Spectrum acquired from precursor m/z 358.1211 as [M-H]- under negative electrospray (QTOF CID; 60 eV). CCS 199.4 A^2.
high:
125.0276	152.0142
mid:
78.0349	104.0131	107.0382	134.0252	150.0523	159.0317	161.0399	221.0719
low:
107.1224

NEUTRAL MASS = 359.1281
FORMULA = C18H18FN3O4
SMILES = CC(Oc1ccc(NC(=O)C2CCc3ncncc3C2)cc1F)C(=O)O
NAME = 2-[2-fluoro-4-(5,6,7,8-tetrahydroquinazoline-6-amido)phenoxy]propanoic acid
